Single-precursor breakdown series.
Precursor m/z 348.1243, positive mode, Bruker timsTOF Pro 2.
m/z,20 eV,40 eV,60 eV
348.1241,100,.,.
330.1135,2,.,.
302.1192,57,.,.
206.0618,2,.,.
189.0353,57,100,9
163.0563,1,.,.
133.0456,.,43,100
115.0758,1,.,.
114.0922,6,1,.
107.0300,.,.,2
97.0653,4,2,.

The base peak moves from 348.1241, C18H19FNO5+, at the lowest energy to 133.0456, C9H6F+, at the highest.
Adduct	[M+H]+
Fragments	302.1192 C17H17FNO3+, 189.0353 C11H6FO2+, 133.0456 C9H6F+
Formula	C18H18FNO5
Smiles	O=C(NC(C(=O)O)C1CCCOC1)c1ccc(-c2ccc(F)cc2)o1
